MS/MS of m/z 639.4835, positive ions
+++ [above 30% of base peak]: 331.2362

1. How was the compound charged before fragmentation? [2M+Na]+
2. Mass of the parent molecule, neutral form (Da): 308.2464
3. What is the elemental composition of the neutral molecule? C18H32N2O2
4. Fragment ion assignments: 331.2362 C18H32N2NaO2+
5. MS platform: Bruker timsTOF Pro 2
6. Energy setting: stepped 20/40/60 eV
7. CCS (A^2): 271.3
